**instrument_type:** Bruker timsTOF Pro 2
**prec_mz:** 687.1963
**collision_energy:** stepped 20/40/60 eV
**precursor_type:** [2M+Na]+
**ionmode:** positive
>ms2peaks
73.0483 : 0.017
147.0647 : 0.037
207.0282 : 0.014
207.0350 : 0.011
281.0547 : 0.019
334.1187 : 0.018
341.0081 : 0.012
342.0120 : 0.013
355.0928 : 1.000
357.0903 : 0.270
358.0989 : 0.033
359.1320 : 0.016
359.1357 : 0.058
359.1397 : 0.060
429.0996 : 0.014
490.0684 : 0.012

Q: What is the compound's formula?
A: C16H17ClN4O2
Q: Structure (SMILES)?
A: O=C(NC1(c2nnc[nH]2)CCC1)C1COc2ccc(Cl)cc2C1
